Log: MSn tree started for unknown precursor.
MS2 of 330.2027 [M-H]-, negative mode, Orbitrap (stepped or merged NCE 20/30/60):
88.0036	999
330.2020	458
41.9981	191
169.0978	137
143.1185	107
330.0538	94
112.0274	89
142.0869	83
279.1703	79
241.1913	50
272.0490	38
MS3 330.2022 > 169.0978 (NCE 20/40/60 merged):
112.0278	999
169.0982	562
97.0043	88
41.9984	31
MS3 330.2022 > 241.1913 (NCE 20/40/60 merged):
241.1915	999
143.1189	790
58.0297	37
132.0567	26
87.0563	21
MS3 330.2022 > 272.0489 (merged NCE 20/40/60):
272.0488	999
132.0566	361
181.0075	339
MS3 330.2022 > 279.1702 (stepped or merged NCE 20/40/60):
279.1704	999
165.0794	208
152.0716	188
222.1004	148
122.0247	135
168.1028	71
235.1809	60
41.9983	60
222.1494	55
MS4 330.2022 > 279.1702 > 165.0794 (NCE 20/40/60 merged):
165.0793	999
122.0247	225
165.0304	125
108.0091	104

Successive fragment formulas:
C15H28N3O5- -(C7H15NO3)-> C8H13N2O2-
C15H28N3O5- -(C2H3NO3)-> C13H25N2O2-
C15H28N3O5- -(H5NO2)-> C15H23N2O3- -(C6H12NO)-> C9H11NO2-
Formula	C15H29N3O5
Smiles	CNC(=O)C(NC(=O)C(CC(C)C)C(O)C(=O)NO)C(C)(C)C
Name	Marimastat
